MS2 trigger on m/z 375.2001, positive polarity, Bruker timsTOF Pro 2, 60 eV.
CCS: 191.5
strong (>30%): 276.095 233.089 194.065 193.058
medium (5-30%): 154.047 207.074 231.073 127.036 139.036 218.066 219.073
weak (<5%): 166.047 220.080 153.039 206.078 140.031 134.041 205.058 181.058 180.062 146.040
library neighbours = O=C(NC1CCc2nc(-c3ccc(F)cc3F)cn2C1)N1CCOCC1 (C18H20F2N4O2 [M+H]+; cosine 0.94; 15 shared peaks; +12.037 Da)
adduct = [M+H]+
formula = C20H24F2N4O
smiles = CCN(CC1CC1)C(=O)NC1CCc2nc(-c3ccc(F)cc3F)cn2C1
